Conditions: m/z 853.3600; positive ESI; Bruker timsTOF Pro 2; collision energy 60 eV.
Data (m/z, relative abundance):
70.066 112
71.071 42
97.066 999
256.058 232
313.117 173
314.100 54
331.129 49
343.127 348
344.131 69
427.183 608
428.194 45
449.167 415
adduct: [2M+H]+
formula: C21H25F3N2O4
fragments: 427.183 C21H26F3N2O4+; 256.058 C12H9F3NO2+; 97.066 C6H9O+
smiles: CC1CN(C(=O)c2cc(N3CCCC3=O)cc(C(F)(F)F)c2)CC2(CCCOC2)O1
